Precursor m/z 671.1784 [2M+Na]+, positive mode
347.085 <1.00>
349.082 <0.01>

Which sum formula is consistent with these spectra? C15H17FN2O3S. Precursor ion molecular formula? C30H34F2N4NaO6S2+. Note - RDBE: 8. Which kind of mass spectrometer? Bruker timsTOF Pro 2. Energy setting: 40 eV. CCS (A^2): 253.9.
